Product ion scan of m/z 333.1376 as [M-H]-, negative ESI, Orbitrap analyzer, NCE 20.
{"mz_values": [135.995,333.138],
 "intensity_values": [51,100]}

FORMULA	C18H23ClN2O2
SMILES	CCC(CC)C1CC(NC(=O)c2ccc(C#N)c(Cl)c2)CCO1
